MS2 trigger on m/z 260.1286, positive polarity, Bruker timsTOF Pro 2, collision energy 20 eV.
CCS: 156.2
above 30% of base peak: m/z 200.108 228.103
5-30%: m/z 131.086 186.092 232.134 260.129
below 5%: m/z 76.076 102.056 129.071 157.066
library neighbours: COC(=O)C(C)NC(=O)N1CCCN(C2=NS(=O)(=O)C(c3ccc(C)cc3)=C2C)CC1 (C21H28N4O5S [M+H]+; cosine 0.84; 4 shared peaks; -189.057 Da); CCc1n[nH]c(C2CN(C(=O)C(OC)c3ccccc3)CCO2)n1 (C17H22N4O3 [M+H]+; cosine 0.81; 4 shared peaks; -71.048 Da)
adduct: [M+H]+
neutral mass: 259.1208
candidate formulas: C15H17NO3 (+1.9 ppm), C10H18ClN5O (+5.2 ppm), C10H17F4NO2 (+6.9 ppm); 13 CHNOPSFCl formulas within 10 ppm
formula: C15H17NO3
fragments: 228.103 C14H14NO2+, 200.108 C13H14NO+, 186.092 C12H12NO+
smiles: COCCN1C(=O)CC2(CCc3ccccc32)C1=O
